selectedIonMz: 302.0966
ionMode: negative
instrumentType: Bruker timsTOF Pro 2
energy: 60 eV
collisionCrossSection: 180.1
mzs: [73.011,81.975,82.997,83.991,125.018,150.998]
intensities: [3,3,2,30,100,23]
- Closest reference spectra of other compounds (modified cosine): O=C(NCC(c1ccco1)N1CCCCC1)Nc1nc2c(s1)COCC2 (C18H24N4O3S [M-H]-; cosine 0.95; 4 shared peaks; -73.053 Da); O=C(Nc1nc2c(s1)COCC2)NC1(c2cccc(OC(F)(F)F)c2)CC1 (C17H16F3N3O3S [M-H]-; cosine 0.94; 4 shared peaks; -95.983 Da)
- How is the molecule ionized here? [M-H]-
- What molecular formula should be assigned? C15H17N3O2S
- What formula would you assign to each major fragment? 150.998 C6H3N2OS-; 125.018 C5H5N2S-; 83.991 C3H2NS-; 81.975 C3NS-
- What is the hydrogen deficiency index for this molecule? 9
- Identify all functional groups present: urea; benzene ring; thiazole
- Any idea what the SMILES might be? Cc1cccc(CNC(=O)Nc2nc3c(s2)COCC3)c1
